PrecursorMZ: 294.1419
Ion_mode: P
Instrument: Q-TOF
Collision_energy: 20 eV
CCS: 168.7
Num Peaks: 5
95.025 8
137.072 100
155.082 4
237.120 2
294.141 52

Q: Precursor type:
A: [M+H]+
Q: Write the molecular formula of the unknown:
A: C15H17F2N3O
Q: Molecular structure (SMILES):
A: CC(C)n1cnc(C(=O)N(C)Cc2cc(F)cc(F)c2)c1
